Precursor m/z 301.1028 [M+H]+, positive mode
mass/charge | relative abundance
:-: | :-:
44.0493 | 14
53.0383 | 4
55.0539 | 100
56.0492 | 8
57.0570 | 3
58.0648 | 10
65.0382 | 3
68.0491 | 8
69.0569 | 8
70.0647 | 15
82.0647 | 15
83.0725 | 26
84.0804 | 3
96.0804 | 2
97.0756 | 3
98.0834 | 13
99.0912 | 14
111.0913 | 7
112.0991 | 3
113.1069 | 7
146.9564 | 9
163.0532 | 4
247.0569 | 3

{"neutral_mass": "300.0966", "formula": "C13H20N2O2S2", "fragments": "99.0912 C5H11N2+; 98.0834 C5H10N2+; 83.0725 C5H9N+; 82.0647 C5H8N+; 70.0647 C4H8N+; 58.0648 C3H8N+; 55.0539 C4H7+; 44.0493 C2H6N+", "name": "1-cyclobutyl-4-(thiophen-2-ylsulfonyl)-1,4-diazepane", "smiles": "O=S(=O)(c1cccs1)N1CCCN(C2CCC2)CC1", "instrument": "Orbitrap ID-X", "collision_energy": "NCE 60%"}
